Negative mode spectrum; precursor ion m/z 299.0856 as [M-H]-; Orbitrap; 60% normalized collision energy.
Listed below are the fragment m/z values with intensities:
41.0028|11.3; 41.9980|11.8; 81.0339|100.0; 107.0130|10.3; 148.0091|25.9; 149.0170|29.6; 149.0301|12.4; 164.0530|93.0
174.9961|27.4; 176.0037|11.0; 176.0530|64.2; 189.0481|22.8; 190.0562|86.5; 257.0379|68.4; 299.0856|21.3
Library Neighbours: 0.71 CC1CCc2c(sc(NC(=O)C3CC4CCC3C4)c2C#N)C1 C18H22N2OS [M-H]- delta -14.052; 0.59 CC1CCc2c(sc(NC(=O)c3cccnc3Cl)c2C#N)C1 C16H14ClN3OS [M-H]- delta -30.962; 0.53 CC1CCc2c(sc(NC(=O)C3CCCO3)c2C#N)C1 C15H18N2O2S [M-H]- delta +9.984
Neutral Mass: 300.0932
Formula: C16H16N2O2S
Diagnostic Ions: 41.9980 = cyanate
Smiles: Cc1ccc(C(=O)Nc2sc3c(c2C#N)CCC(C)C3)o1
